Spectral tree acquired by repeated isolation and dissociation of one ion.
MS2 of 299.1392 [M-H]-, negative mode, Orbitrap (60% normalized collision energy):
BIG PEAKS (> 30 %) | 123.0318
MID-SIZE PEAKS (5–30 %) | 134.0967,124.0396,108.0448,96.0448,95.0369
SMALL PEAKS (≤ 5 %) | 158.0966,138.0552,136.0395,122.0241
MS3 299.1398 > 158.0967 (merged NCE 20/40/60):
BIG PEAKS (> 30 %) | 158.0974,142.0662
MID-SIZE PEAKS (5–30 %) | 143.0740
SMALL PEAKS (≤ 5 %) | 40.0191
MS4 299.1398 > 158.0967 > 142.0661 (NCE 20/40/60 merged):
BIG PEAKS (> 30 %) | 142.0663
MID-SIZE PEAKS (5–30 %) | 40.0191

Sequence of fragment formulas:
C17H19N2O3- -(C6H7NO3)-> C11H12N- -(CH4)-> C10H8N-
Composition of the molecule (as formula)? C17H20N2O3. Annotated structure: Cc1[nH]ccc(=O)c1OCC(=O)Nc1ccc(C(C)C)cc1.
